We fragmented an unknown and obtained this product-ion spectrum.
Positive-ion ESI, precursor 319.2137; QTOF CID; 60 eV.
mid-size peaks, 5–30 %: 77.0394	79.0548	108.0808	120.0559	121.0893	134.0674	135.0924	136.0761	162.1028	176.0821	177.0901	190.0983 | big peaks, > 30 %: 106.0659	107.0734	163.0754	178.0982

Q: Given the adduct [M+H]+, what is the neutral mass? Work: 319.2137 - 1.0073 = 318.2064 Da.
14 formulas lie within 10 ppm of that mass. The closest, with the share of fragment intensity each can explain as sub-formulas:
C17H26N4O2 +2.7 ppm, 96%
C12H27ClN8 +5.4 ppm, 60%
C10H23FN10O +7.5 ppm, 76%
C22H26N2 -10.0 ppm, 41%
Most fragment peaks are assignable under C17H26N4O2, so it is kept (+2.7 ppm, RDBE 7).
Assigned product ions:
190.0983 C10H12N3O+, loss of C7H15NO
178.0982 C9H12N3O+, loss of C8H15NO
176.0821 C9H10N3O+, loss of C8H17NO
162.1028 C9H12N3+, loss of C8H15NO2
108.0808 C7H10N+, loss of C10H17N3O2
107.0734 C7H9N+, loss of C10H18N3O2
106.0659 C7H8N+, loss of C10H19N3O2
Likely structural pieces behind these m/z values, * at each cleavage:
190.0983 *COc1nn(C)c2nc(C)cc(C)c12
178.0982 *Oc1nn(C)c2nc(C)cc(C)c12
176.0821 *Oc1nn(C)c2nc(C)cc(C)c12
162.1028 *c1nn(C)c2nc(C)cc(C)c12
The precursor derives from N,N-bis(propan-2-yl)-2-({1,4,6-trimethyl-1H-pyrazolo[3,4-b]pyridin-3-yl}oxy)acetamide (C17H26N4O2), SMILES Cc1cc(C)c2c(OCC(=O)N(C(C)C)C(C)C)nn(C)c2n1.
